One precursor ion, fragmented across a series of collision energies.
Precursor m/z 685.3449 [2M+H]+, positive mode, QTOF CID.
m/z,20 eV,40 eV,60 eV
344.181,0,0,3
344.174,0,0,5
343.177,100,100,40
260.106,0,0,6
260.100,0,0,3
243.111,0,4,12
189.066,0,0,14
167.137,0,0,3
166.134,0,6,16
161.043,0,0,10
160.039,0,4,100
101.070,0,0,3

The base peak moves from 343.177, C18H23N4O3+, at the lowest energy to 160.039, C9H6NO2+, at the highest.
Fragments: 343.177 C18H23N4O3+; 189.066 C10H9N2O2+; 166.134 C9H16N3+; 160.039 C9H6NO2+
Formula: C18H22N4O3
Smiles: Cc1nc2c(C(=O)N3CCC(N4CCCNC4=O)CC3)cccc2o1
